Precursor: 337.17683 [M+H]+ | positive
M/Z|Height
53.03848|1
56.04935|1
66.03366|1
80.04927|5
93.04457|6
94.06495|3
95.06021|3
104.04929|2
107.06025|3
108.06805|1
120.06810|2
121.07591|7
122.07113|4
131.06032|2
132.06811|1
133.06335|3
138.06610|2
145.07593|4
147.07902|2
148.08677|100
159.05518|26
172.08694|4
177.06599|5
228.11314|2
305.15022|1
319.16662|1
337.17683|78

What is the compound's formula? C18H20N6O. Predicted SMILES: Cc1ccc(N2CC(N(C)C(=O)c3nn(C)c4ccccc34)C2)nn1. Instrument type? Orbitrap ID-X. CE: NCE 20/30/45/60 merged.
